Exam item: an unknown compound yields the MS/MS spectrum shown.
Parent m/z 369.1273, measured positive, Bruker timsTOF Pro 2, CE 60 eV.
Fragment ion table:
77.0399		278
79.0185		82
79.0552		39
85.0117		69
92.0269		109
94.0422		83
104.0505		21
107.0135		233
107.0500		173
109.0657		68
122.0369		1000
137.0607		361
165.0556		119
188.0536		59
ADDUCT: [M+H]+
DIAGNOSTIC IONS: 77.0399 = phenyl
FORMULA: C20H20N2O3S
RDBE: 12
SMILES: c1ccccc1-c1nc(CCNC(=O)c2cc(OC)cc(OC)c2)cs1
